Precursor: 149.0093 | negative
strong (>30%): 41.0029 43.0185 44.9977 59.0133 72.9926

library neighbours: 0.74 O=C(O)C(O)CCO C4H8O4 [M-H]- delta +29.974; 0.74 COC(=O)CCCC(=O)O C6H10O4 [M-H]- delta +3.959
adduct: [M-H]-
neutral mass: 150.0164
formula: C4H6O6
np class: Fatty acids; Fatty Acids and Conjugates; Hydroxy fatty acids
smiles: O=C(O)C(O)C(O)C(=O)O
name: Tartaric acid
reported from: Punica granatum, Vitis vinifera and 4 more
instrument: Orbitrap ID-X
collision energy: NCE 60%
